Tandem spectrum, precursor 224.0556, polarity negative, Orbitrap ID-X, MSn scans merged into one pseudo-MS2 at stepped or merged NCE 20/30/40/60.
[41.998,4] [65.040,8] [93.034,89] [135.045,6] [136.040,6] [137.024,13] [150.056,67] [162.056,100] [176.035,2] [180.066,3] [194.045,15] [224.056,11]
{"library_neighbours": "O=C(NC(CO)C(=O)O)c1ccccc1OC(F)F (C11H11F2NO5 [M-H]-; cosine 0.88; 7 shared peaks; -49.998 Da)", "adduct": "[M-H]-", "neutral_mass": "225.0637", "candidate_formulas": "C11H12FNOS (+2.3 ppm), C8H13F2NO2S (-2.8 ppm), C10H11NO5 (-3.8 ppm), C6H7F4N5 (-3.9 ppm); 5 CHNOPSFCl formulas within 5 ppm", "formula": "C10H11NO5", "fragments": "194.045 C9H8NO4-, 162.056 C9H8NO2-, 150.056 C8H8NO2-, 136.040 C7H6NO2-, 135.045 C8H7O2-, 93.034 C6H5O-, 65.040 C5H5-, 41.998 CNO-", "class": "Benzenoids > Benzene and substituted derivatives > Benzoic acids and derivatives", "groups": "carboxylic acid, amide, phenol, alcohol, benzene ring", "smiles": "O=C(NC(CO)C(=O)O)c1ccccc1O", "name": "Madurastatin B2", "reported_from": "Actinomadura madurae"}
